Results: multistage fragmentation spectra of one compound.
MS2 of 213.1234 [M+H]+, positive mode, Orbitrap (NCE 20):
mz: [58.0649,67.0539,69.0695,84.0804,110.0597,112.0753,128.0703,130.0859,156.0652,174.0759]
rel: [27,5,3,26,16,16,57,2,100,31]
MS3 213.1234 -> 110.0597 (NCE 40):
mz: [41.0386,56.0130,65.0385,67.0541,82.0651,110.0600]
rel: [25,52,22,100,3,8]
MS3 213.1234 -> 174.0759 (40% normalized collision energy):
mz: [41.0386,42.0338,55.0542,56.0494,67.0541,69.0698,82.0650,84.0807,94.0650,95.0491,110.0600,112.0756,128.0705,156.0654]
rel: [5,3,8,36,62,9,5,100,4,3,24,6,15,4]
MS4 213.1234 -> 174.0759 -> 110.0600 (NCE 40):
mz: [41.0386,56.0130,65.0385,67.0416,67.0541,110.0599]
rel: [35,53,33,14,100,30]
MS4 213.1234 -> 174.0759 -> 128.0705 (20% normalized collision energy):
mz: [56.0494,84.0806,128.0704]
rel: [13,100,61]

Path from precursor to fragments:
C10H17N2O3+ -(C4H9NO2)-> C6H8NO+
Q: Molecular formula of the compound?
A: C10H16N2O3
Q: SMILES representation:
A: O=C(O)C1CCN(C(=O)NC2CC2)CC1
